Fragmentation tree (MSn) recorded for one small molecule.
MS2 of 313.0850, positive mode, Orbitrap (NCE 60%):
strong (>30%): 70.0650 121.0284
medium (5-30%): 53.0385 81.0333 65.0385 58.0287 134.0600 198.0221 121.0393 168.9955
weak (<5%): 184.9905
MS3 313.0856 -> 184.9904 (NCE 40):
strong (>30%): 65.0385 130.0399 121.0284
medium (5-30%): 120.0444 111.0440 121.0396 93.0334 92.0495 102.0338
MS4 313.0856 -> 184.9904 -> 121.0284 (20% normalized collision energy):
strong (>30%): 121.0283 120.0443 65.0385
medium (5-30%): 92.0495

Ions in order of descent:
C13H17N2O5S+ -(C6H12N2O)-> C7H5O4S+ -(O2S)-> C7H5O2+
Adduct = [M+H]+
Formula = C13H16N2O5S
Smiles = CNC(=O)C1CCCN1S(=O)(=O)c1ccccc1C(=O)O
